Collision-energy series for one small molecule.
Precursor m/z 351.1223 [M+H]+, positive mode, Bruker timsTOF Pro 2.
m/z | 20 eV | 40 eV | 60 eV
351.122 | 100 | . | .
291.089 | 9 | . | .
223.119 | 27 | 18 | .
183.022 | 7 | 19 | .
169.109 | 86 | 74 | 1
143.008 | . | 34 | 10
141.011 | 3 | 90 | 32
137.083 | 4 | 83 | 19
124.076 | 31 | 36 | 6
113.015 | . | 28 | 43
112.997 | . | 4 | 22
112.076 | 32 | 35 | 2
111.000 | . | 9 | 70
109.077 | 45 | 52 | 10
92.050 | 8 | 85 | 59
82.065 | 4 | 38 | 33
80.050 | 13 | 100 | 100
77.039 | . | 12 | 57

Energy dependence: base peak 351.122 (C16H20ClN4O3+) at low CE -> 80.050 (C5H6N+) at high CE.
FORMULA	C16H19ClN4O3
SMILES	COC1CN(C(=O)CCOc2ccccc2Cl)CC1c1c[nH]nn1
NAME	3-(2-chlorophenoxy)-1-[(3S,4S)-3-methoxy-4-(1H-1,2,3-triazol-4-yl)pyrrolidin-1-yl]propan-1-one
